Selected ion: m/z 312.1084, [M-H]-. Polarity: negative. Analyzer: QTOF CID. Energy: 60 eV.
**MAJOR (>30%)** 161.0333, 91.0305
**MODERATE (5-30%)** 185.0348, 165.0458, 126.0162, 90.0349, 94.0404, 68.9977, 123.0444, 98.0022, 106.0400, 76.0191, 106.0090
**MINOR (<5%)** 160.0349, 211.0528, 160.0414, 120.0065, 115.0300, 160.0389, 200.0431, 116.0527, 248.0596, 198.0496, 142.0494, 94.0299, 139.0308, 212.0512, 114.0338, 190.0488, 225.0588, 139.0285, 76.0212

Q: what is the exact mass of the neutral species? 313.1150. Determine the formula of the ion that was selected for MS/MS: C13H13F3N5O-. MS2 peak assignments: 185.0348 C8H4F3N2-, 161.0333 C6H4F3N2-, 126.0162 C6H2F2N-, 106.0400 C5H4N3-, 94.0404 C4H4N3-, 91.0305 C5H3N2-, 90.0349 C6H4N-, 68.9977 CF3-. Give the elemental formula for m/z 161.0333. C6H4F3N2-. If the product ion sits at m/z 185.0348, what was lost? C5H9N3O. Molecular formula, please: C13H14F3N5O. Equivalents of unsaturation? 8. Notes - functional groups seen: methoxy; pyridine; pyrrolidine; trifluoromethyl. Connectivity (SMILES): COC1CN(c2cccc(C(F)(F)F)n2)CC1c1c[nH]nn1.
